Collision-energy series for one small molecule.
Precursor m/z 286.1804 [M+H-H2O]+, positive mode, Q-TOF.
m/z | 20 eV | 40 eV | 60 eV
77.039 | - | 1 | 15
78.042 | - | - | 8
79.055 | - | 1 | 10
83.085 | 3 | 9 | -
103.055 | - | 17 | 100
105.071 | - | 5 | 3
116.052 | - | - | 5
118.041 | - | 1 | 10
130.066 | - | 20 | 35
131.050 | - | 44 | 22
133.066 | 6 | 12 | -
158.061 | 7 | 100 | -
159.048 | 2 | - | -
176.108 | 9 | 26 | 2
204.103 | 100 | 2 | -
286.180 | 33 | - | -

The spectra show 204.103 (C12H14NO2+) as the strongest signal at low energy, with 103.055 (C8H7+) taking its place at high energy.
Peak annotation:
204.103 C12H14NO2+, 176.108 C11H14NO+, 158.061 C10H8NO+, 133.066 C9H9O+, 131.050 C9H7O+, 103.055 C8H7+, 77.039 C6H5+
Formula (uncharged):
C18H25NO3
Tentative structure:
CCN(C(=O)CCc1ccccc1C(=O)O)C1CCCCC1
